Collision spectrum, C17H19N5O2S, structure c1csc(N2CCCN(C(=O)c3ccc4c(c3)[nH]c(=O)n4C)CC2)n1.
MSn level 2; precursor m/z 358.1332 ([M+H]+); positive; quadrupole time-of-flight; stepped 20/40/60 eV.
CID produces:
92.050 (3, C6H6N+), 119.061 (12, C7H7N2+), 147.056 (30, C8H7N2O+), 175.051 (100, C9H7N2O2+), 358.134 (29, C17H20N5O2S+)
CCS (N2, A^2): 183.2
